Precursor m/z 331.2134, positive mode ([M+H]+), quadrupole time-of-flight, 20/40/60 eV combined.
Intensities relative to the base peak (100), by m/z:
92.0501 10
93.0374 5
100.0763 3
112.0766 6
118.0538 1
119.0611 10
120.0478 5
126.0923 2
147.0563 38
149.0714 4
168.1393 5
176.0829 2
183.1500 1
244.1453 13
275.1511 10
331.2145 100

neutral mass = 330.2056
candidate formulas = C18H26N4O2 (+1.7 ppm), C17H30O6 (+5.7 ppm), C13H24F2N8 (-9.3 ppm); 20 CHNOPSFCl formulas within 10 ppm
formula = C18H26N4O2
fragments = 275.1511 C14H19N4O2+; 244.1453 C14H18N3O+; 168.1393 C10H18NO+; 149.0714 C8H9N2O+; 147.0563 C8H7N2O+; 119.0611 C7H7N2+; 112.0766 C6H10NO+; 92.0501 C6H6N+
neutral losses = C4H9NO (morpholine) to 244.1453
name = 4-[1-(4-cyclopropylpyrimidine-5-carbonyl)-4-ethylpyrrolidin-3-yl]morpholine
smiles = CCC1CN(C(=O)c2cncnc2C2CC2)CC1N1CCOCC1
